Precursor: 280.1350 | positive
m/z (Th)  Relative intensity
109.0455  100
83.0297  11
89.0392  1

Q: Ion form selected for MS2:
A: [M+H]+
Q: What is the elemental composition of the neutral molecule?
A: C15H18FNO3
Q: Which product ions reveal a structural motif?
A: 109.0455 = fluorobenzyl
Q: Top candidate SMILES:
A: CC(Cc1ccccc1F)C(=O)N(CC(=O)O)C1CC1
Q: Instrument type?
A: Bruker timsTOF Pro 2
Q: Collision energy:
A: 60 eV
Q: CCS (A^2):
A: 157.9
